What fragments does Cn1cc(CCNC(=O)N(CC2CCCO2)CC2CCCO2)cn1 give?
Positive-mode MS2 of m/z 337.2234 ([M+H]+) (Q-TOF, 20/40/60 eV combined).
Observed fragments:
m/z	85.0657	102.0921	168.1389	184.1340	186.1494	212.1289	337.2237
INTENSITY	117	56	21	26	1000	51	181
CCS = 177.4
